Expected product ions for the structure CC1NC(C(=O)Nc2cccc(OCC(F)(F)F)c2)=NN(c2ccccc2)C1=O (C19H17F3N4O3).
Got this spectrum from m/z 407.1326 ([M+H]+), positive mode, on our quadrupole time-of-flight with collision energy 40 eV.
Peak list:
big peaks [> 30 %]: 92.0496 160.0874 218.0427
mid-size peaks [5–30 %]: 69.0448 77.0387 119.0620 120.0808 145.0399 146.0605 190.0483 216.0752
small peaks [≤ 5 %]: 118.0527 133.0760 188.0818 218.0800 288.0952
